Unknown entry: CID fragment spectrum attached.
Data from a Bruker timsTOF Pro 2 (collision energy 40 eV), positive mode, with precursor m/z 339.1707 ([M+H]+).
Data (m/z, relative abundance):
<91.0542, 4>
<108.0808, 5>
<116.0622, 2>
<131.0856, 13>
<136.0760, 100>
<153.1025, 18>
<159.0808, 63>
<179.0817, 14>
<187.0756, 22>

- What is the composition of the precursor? C20H23N2O3+
- Determine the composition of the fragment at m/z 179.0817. C9H11N2O2+
- Candidate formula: C20H22N2O3
- Propose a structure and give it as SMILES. Cc1cc2occ(CC(=O)NCc3[nH]cc(C)c(=O)c3C)c2cc1C
